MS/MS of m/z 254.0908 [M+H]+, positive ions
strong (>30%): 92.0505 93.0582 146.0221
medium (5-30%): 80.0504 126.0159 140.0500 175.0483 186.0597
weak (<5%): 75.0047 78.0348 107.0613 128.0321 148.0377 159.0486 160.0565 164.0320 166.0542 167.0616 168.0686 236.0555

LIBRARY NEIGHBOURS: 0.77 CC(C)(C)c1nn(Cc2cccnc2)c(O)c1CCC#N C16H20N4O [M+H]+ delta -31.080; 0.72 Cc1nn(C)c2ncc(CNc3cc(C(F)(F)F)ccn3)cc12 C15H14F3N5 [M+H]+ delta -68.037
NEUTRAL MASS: 253.0827
CANDIDATE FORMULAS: C7H16FN5S2 (+1.6 ppm), C8H16ClN3O4 (+2.3 ppm), C12H10F3N3 (+3.3 ppm), C14H11N3O2 (-6.3 ppm), C7H11N9S (-9.0 ppm); 15 CHNOPSFCl formulas within 10 ppm
FORMULA: C12H10F3N3
FRAGMENTS: 146.0221 C6H3F3N+; 126.0159 C6H2F2N+; 93.0582 C6H7N+; 92.0505 C6H6N+; 80.0504 C5H6N+
GROUPS: pyridine; trifluoromethyl
SMILES: FC(F)(F)c1ccc(NCc2cccnc2)nc1
INSTRUMENT: Bruker timsTOF Pro 2
COLLISION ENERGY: 60 eV
CCS: 157.1
